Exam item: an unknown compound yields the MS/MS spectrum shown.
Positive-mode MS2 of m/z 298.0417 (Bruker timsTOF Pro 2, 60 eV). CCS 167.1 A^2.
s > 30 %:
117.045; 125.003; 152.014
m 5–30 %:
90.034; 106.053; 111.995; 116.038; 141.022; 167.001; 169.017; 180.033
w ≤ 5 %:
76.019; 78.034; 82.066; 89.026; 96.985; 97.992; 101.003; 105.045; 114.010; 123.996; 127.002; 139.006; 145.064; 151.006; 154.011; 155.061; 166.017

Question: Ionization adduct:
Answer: [M+H]+
Question: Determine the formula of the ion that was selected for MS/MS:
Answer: C12H13ClN3O2S+
Question: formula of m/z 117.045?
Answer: C7H5N2+
Question: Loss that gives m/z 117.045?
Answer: C5H8ClNO2S
Question: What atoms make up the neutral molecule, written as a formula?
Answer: C12H12ClN3O2S
Question: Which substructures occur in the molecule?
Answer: sulfonamide, pyridine, aryl chloride, alkyne
Question: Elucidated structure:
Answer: CC#CCN(C)S(=O)(=O)c1c[nH]c2ncc(Cl)cc12
Question: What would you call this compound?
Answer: N-(but-2-yn-1-yl)-5-chloro-N-methyl-1H-pyrrolo[2,3-b]pyridine-3-sulfonamide
